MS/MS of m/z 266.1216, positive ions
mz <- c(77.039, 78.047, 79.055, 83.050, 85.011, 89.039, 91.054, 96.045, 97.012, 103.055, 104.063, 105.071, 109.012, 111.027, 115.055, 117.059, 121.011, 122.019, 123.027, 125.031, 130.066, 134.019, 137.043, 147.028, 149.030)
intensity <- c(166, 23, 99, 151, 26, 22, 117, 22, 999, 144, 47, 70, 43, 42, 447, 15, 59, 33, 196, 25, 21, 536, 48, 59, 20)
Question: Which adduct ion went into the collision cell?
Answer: [M+H]+
Question: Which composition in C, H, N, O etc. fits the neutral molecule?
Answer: C14H19NO2S
Question: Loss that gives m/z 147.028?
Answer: C5H13NO2
Question: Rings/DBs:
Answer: 6
Question: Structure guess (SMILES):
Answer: CC1CC1C(=O)N1CC(CO)C(c2ccsc2)C1
Question: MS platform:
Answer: Bruker timsTOF Pro 2
Question: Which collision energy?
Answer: 60 eV
Question: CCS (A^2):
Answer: 163.2
